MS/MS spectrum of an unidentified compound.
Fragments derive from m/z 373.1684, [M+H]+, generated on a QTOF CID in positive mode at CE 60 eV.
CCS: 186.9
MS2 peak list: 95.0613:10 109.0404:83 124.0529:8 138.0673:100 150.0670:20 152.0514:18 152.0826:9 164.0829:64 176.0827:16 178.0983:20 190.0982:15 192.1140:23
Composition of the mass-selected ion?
C19H22FN4O3+
Interpret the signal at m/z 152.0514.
C8H7FNO+
Molecular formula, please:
C19H21FN4O3
In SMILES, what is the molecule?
c1(OC)ccnc(N2CCC(C(=O)N3CCOc4cccc(F)c43)CC2)n1
